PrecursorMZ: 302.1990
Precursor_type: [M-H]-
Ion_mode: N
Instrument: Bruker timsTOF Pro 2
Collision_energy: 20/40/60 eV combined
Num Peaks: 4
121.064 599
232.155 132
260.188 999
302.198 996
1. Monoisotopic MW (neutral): 303.2059
2. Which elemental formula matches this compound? C16H25N5O
3. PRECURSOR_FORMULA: C16H24N5O-
4. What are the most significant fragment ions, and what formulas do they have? 260.188 C14H22N5-; 232.155 C12H18N5-; 121.064 C8H9O-
5. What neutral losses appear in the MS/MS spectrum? C2H2O (ketene) to 260.188
6. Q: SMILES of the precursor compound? CC(=O)N(CC1CCCN1Cc1nc(C2CC2)n[nH]1)C1CC1
